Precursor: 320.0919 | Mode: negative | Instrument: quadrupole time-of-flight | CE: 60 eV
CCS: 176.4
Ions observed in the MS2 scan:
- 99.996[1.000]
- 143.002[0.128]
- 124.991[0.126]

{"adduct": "[M-H]-", "formula": "C14H16ClN5O2", "smiles": "CN1C(=O)CC(NC(=O)c2cc(Cl)c[nH]2)C1c1ccnn1C"}
